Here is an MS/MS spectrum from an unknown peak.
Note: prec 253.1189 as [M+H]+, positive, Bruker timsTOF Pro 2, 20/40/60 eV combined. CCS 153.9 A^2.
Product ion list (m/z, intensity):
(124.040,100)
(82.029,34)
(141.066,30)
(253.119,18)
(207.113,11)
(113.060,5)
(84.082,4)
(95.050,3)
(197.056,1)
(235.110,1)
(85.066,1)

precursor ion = C12H17N2O4+
neutral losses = CH2O2 (formic acid (or H2O + CO)) to 207.113
formula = C12H16N2O4
groups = carboxylic acid; amide
smiles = C=C(C)CC(NC(=O)c1c(C)noc1C)C(=O)O
